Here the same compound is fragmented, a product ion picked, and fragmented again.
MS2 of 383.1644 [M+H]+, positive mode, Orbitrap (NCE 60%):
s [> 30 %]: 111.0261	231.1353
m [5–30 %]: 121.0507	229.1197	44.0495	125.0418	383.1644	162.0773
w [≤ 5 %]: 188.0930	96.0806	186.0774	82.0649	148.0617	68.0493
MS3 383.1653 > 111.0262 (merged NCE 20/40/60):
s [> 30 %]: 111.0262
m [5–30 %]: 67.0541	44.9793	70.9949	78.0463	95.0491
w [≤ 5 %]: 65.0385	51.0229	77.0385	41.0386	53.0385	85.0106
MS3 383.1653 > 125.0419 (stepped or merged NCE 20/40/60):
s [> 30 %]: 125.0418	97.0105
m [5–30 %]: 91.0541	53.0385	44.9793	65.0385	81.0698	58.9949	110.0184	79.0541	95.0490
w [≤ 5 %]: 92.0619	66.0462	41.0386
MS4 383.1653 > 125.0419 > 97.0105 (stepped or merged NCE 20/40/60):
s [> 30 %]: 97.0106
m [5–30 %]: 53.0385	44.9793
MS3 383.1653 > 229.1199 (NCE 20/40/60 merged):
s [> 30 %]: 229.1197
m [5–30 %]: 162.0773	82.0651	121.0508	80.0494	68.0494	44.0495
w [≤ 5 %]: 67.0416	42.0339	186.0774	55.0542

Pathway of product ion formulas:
C19H23N6OS+ -(C13H16N6O)-> C6H7S+
C19H23N6OS+ -(C12H14N6O)-> C7H9S+ -(C2H4)-> C5H5S+
C19H23N6OS+ -(C8H10OS)-> C11H13N6+
{"formula": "C19H22N6OS", "smiles": "c12ccc(N3CC4CN(C(=O)CCc5sccc5C)CC4C3)nn1cnn2"}
